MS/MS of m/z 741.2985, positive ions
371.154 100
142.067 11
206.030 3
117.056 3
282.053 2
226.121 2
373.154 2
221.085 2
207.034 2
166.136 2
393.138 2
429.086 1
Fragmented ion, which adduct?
[2M+H]+
How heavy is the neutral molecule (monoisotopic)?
370.1463
What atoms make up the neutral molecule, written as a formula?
C19H22N4O2S
Any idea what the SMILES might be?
CN(CC1CCc2nccn2C1)S(=O)(=O)Cc1cccc2cccnc12
Instrument:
Bruker timsTOF Pro 2
Which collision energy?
20/40/60 eV combined
CCS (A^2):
251.0
